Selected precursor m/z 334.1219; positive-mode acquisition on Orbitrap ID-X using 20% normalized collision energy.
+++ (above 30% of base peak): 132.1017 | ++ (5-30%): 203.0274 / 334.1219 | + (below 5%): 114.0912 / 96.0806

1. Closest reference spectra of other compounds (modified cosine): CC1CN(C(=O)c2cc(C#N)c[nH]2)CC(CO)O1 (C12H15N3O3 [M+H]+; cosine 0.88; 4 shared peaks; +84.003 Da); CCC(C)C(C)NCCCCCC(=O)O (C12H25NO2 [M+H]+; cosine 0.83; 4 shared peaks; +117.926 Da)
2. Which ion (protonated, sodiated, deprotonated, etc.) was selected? [M+H]+
3. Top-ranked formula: C16H19N3O3S
4. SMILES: O=C(c1ncsc1Nc1ccccc1)N1CC(CO)C(CO)C1
5. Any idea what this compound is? rac-[(3R,4R)-4-(hydroxymethyl)-1-[5-(phenylamino)-1,3-thiazole-4-carbonyl]pyrrolidin-3-yl]methanol
